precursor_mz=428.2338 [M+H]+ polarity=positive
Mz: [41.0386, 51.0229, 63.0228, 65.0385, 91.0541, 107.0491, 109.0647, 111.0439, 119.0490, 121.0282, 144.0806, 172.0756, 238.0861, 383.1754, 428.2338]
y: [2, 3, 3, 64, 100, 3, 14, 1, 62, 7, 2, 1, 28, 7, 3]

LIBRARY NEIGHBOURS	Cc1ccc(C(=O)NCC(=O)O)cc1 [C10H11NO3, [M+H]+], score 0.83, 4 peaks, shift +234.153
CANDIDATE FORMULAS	C27H29N3O2 (+1.3 ppm), C24H33ClF3N (+2.7 ppm), C14H31ClF5N7 (+3.7 ppm); 42 CHNOPSFCl formulas within 5 ppm
FORMULA	C27H29N3O2
PRECURSOR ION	C27H30N3O2+
NEUTRAL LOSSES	C2H7N (dimethylamine or ethylamine) to 383.1754
DIAGNOSTIC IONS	91.0541 = benzyl/tropylium
RDBE	15
CLASS	Benzene and substituted derivatives / Anilides
SMILES	Cc1ccccc1C(=O)Nc1ccc(C(=O)N2CCCC(N(C)C)c3ccccc32)cc1
NAME	Mozavaptan
INSTRUMENT	Orbitrap ID-X, MSn scans merged into one pseudo-MS2
COLLISION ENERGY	stepped or merged NCE 15/20/30/40/60
